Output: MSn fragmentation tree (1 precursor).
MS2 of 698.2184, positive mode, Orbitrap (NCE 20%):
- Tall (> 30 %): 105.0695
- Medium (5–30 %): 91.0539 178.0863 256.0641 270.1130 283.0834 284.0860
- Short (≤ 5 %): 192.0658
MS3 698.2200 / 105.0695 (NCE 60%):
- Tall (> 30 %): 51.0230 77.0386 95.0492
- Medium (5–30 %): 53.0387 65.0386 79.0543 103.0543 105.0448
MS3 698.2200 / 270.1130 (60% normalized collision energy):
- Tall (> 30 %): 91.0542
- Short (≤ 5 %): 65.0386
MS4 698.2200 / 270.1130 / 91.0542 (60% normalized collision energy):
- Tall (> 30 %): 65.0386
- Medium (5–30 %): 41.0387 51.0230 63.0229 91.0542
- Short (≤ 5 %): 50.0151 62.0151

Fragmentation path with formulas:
C34H40N3O9S2+, minus C26H31N3O9S2 gives C8H9+
C34H40N3O9S2+, minus C18H24N2O6S2 gives C16H16NO3+, minus C9H9NO3 gives C7H7+
Note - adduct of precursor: [M+NH4]+
Formula: C34H36N2O9S2
Output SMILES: COC(=O)CN(c1ccc(CN(c2ccc(OCc3ccc(C)cc3)c(C(=O)OC)c2)S(=O)(=O)Cc2ccccc2)cc1)S(C)(=O)=O
What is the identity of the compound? PTP1B-IN-2
